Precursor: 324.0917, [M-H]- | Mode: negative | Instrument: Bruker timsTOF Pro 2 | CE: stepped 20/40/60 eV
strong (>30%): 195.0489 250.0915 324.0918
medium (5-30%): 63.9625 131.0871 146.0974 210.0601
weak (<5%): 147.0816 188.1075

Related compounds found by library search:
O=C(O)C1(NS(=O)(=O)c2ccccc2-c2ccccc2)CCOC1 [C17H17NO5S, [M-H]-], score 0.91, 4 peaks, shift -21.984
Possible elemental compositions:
C10H18Cl2FN7 (+1.5 ppm), C11H15F4N5S (+1.7 ppm), C15H19NO5S (+1.8 ppm); 57 CHNOPSFCl formulas within 10 ppm
Formula:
C15H19NO5S
Inferred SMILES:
C1CCCc2ccc(S(=O)(=O)NC3(C(=O)O)CCOC3)cc21
Which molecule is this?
3-(5,6,7,8-tetrahydronaphthalene-2-sulfonamido)oxolane-3-carboxylic acid
